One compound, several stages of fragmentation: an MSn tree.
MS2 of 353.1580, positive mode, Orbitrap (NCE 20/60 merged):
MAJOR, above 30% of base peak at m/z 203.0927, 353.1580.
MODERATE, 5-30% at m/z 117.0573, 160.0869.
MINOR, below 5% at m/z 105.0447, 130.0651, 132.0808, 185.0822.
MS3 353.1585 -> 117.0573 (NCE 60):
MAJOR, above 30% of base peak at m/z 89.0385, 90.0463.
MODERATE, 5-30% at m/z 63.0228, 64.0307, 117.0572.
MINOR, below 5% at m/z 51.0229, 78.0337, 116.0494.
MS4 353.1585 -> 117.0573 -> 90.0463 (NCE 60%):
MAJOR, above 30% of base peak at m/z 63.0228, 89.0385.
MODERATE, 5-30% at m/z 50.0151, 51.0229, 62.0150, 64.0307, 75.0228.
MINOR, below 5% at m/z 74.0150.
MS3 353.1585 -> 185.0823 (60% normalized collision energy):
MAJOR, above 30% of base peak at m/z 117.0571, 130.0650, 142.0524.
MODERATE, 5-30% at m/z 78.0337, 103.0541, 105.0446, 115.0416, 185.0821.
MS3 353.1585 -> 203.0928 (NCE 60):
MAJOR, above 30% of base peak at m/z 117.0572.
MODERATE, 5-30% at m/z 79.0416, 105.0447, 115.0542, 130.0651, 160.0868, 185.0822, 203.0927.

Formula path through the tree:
C17H20F3N4O+ -(C7H11F3O)-> C10H9N4+
C17H20F3N4O+ -(C7H9F3)-> C10H11N4O+
Adduct: [M+H]+
Formula: C17H19F3N4O
Smiles: Cn1nc(-c2cccnc2)cc1C(=O)NC1(C(F)(F)F)CCCCC1
